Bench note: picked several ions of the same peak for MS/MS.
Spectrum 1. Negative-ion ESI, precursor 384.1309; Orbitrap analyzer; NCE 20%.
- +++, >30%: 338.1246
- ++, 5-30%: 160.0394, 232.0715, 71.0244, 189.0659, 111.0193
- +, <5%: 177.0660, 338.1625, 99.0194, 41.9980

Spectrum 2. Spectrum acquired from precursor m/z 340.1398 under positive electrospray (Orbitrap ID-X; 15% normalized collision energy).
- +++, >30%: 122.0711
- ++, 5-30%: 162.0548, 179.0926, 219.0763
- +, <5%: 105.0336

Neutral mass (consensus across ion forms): 339.1327 from 384.1309 as [M+HCOO]-; 339.1325 from 340.1398 as [M+H]+
Elemental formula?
C17H17N5O3
Give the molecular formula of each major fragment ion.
from the [M+H]+ precursor, 179.0926 C8H11N4O+, 162.0548 C9H8NO2+, 122.0711 C6H8N3+
Q: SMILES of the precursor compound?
Cn1cccc1-c1noc(CNC(=O)CNC(=O)c2ccccc2)n1
